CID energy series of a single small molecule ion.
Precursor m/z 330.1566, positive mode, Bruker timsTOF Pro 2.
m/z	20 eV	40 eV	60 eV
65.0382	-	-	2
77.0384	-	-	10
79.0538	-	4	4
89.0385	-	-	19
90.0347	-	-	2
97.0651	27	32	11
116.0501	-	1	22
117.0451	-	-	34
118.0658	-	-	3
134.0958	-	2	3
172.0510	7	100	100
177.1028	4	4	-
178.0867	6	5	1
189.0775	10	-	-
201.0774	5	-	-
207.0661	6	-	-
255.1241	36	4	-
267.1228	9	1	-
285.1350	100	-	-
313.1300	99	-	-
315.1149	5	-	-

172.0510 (C9H6N3O+) becomes the base peak at high energy, while 285.1350 (C15H17N4O2+) holds that role at low energy.
- Give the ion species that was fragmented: [M+H]+
- For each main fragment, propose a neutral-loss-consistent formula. 313.1300 C16H17N4O3+, 285.1350 C15H17N4O2+, 255.1241 C14H15N4O+, 172.0510 C9H6N3O+, 97.0651 C6H9O+, 77.0384 C6H5+
- Formula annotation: C16H19N5O3
- Which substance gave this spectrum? N-[(4-carbamoyloxan-4-yl)methyl]-2-phenyl-2H-1,2,3-triazole-4-carboxamide
- Identify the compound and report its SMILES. NC(=O)C1(CNC(=O)c2cnn(-c3ccccc3)n2)CCOCC1
